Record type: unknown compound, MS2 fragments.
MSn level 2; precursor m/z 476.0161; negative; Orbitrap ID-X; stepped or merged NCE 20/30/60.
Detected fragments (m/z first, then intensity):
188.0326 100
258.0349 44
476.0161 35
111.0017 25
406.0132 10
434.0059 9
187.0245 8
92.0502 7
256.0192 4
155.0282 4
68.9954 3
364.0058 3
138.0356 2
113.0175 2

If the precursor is [M-H]-, then M = 476.0161 + 1.0073 = 477.0234 Da.
Of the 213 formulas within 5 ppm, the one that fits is C15H13F6N3O4S2 (-3.8 ppm, RDBE 8).
Consistent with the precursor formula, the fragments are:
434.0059 C13H10F6N3O3S2-, loss of ketene (C2H2O)
406.0132 C12H10F6N3O2S2-, loss of C3H2O2
188.0326 C8H5F3NO-, loss of C7H7F3N2O3S2
111.0017 C4H3N2S-, loss of C11H9F6NO4S
92.0502 C6H6N-, loss of C9H6F6N2O4S2
Any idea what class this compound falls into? Benzenoids > Benzene and substituted derivatives > Sulfanilides
Candidate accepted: CC(=O)Nc1nc(C)c(S(=O)(=O)Nc2ccc(C(O)(C(F)(F)F)C(F)(F)F)cc2)s1, C15H13F6N3O4S2.
